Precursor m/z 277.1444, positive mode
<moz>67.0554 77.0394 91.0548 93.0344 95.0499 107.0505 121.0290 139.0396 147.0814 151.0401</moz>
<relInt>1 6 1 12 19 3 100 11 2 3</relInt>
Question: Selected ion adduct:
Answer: [M+H]+
Question: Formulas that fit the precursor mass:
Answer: C9H20N6O2S (+1.0 ppm), C16H20O4 (+3.5 ppm), C14H22F2OS (+4.3 ppm), C6H19ClF2N8 (-6.5 ppm), C13H24O4S (-8.7 ppm); 19 CHNOPSFCl formulas within 10 ppm
Question: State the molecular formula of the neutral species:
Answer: C16H20O4
Question: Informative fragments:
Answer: 77.0394 = phenyl
Question: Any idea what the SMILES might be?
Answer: O=C(OCC1CC1)c1ccc(OC2CCOCC2)cc1
Question: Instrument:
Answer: Bruker timsTOF Pro 2
Question: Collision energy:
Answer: 40 eV
Question: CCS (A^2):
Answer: 169.8
